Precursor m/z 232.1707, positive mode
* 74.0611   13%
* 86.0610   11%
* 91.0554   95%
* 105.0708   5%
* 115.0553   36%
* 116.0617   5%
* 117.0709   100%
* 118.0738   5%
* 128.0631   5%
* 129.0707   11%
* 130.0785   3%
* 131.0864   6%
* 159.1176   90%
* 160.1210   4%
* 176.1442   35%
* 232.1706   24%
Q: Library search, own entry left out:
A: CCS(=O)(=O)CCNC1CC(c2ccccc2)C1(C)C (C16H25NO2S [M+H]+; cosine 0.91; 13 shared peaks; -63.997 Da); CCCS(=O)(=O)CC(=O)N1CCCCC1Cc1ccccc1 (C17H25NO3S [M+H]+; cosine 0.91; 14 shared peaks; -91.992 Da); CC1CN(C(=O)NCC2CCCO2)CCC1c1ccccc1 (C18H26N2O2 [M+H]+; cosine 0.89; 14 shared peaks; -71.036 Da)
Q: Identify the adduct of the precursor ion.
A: [M+H-H2O]+
Q: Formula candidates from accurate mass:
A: C12H24FNO3 (-0.1 ppm), C8H23N7S (+1.7 ppm), C15H23NO2 (+4.5 ppm), C10H24ClN5 (+7.9 ppm); 5 CHNOPSFCl formulas within 10 ppm
Q: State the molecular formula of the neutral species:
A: C15H23NO2
Q: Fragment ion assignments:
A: 176.1442 C12H18N+, 159.1176 C12H15+, 117.0709 C9H9+, 115.0553 C9H7+, 91.0554 C7H7+
Q: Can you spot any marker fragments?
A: 91.0554 = benzyl/tropylium
Q: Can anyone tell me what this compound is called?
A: N-(2-benzyl-3-hydroxy-2-methylbutyl)propanamide
Q: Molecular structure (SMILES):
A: OC(C)C(C)(CNC(=O)CC)Cc1ccccc1
Q: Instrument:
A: Bruker timsTOF Pro 2
Q: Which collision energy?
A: stepped 20/40/60 eV
Q: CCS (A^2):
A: 153.6
